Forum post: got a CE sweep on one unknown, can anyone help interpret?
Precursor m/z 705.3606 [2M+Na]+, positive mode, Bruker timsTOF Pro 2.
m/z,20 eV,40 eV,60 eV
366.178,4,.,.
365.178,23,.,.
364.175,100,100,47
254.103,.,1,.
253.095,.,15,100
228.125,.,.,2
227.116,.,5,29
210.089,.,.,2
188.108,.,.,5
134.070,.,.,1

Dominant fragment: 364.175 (C18H23N5NaO2+) at low energy, 253.095 (C13H14N2NaO2+) at high energy.
Question: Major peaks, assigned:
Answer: 364.175 C18H23N5NaO2+, 253.095 C13H14N2NaO2+, 227.116 C12H16N2NaO+
Question: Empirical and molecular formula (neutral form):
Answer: C18H23N5O2
Question: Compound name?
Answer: 3-(1,3-dimethyl-1H-pyrazol-5-yl)-1-[2-(2-oxopyrrolidin-1-yl)-1-phenylethyl]urea
Question: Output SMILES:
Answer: Cc1cc(NC(=O)NC(CN2CCCC2=O)c2ccccc2)n(C)n1
